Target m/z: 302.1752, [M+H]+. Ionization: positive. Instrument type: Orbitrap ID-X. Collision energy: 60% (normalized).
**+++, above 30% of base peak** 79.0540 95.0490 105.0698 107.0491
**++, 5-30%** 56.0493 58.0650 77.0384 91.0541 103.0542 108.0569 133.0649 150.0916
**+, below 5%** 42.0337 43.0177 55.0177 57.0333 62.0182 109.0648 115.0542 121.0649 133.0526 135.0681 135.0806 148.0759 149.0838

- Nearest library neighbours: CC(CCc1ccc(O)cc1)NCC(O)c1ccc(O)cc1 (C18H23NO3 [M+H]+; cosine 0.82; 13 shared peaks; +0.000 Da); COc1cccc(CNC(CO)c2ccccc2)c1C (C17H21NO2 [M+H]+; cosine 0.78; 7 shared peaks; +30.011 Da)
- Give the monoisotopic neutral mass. 301.1678
- Molecular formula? C18H23NO3
- Exercise: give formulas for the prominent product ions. 107.0491 C7H7O+; 105.0698 C8H9+; 95.0490 C6H7O+
- Name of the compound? isoxsuprine
- SMILES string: CC(COc1ccccc1)NC(C)C(O)c1ccc(O)cc1
